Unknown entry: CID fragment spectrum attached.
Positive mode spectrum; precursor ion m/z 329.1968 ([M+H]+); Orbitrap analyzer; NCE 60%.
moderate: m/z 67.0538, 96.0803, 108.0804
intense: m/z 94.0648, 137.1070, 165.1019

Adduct [M+H]+ -> M = 329.1968 - 1.0073 = 328.1895 Da
Formula: C18H24N4O2, -1.2 ppm, RDBE 9 (one of 17 candidates at 5 ppm).
Taking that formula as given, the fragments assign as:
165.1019 C9H13N2O+, loss of C9H12N2O
137.1070 C8H13N2+, loss of C10H12N2O2
108.0804 C7H10N+, loss of C11H15N3O2
96.0803 C6H10N+, loss of C12H15N3O2
94.0648 C6H8N+, loss of C12H17N3O2
Best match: 4-(5-AMINO-4-METHYL-1,2-OXAZOL-3-YL)-N-(2-PHENYLETHYL)PIPERIDINE-1-CARBOXAMIDE (C18H24N4O2), SMILES Cc1c(C2CCN(C(=O)NCCc3ccccc3)CC2)noc1N
